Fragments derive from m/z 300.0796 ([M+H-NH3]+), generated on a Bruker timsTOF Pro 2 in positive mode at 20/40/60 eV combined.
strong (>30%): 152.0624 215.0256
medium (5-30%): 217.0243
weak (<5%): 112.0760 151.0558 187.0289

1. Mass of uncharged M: 316.0979
2. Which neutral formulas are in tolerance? C14H18ClFN2O3 (-0.4 ppm), C17H17ClN2O2 (+3.2 ppm), C10H19F3N4S2 (-4.6 ppm), C13H15F3N4S (+6.1 ppm), C9H18F2N4O4S (-8.9 ppm); 60 CHNOPSFCl formulas within 10 ppm
3. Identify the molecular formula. C17H17ClN2O2
4. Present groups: amide; benzene ring; aryl chloride
5. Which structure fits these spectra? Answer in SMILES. c1cc(Cl)c(C(=O)NCCCC(N)=O)cc1-c1ccccc1
